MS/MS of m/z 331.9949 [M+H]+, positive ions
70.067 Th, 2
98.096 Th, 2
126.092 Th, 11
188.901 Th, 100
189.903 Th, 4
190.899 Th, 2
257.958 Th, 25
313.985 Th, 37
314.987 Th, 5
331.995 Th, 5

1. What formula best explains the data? C12H14BrNO3S
2. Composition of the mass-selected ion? C12H15BrNO3S+
3. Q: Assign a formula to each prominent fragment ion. 313.985 C12H13BrNO2S+; 257.958 C9H9BrNOS+; 188.901 C5H2BrOS+; 126.092 C7H12NO+
4. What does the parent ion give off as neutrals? H2O (water) to 313.985
5. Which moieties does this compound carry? carboxylic acid; amide; thiophene; aryl bromide
6. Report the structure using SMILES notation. CC(CN(C(=O)c1sccc1Br)C1CC1)C(=O)O
7. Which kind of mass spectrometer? Bruker timsTOF Pro 2
8. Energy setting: 20 eV
9. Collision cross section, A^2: 219.0
